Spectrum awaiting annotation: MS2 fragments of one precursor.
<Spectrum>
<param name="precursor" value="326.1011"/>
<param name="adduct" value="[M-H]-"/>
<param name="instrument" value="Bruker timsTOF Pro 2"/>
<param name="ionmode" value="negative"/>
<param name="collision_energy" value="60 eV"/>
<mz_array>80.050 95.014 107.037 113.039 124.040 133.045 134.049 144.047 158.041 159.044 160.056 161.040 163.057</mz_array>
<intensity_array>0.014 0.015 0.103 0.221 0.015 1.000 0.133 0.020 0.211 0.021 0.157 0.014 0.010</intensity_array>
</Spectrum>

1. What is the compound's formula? C16H16F3NO3
2. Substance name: rac-(3R,4R)-4-(difluoromethyl)-1-(5-fluoro-2,3-dihydro-1H-indene-1-carbonyl)pyrrolidine-3-carboxylic acid
3. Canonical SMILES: O=C(O)C1CN(C(=O)C2CCc3cc(F)ccc32)CC1C(F)F
